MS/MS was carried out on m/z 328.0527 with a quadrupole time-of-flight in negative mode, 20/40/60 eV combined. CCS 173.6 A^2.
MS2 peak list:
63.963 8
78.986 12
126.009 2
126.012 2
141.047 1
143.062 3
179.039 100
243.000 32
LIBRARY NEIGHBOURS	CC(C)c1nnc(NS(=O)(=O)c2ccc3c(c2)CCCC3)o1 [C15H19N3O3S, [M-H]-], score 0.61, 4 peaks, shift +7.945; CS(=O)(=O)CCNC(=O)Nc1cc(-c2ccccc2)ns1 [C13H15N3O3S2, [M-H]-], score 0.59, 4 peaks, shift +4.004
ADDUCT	[M-H]-
CANDIDATE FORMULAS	C13H16ClN3O3S (-0.3 ppm), C21H12ClNO (-2.3 ppm), C9H17FN3O5PS (-3.3 ppm), C10H15Cl2F2N5O (-6.7 ppm), C19H11N3OS (-7.0 ppm); 82 CHNOPSFCl formulas within 10 ppm
FORMULA	C13H16ClN3O3S
SMILES	CC(C)NC(=O)CS(=O)(=O)Cc1cn2cc(Cl)ccc2n1
